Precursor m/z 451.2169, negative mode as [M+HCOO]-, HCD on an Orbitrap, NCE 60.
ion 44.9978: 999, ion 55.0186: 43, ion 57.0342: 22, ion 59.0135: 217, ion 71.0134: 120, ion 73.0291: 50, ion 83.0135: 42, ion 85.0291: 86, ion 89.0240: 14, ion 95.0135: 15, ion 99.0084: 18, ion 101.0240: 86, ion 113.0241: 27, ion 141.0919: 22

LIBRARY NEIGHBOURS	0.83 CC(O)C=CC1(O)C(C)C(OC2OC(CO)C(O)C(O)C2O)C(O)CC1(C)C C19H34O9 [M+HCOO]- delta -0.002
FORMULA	C19H34O9
RDBE	3
CLASS	Terpene glycosides
SMILES	CC(O)C=CC1(O)C(C)C(O)C(OC2OC(CO)C(O)C(O)C2O)CC1(C)C
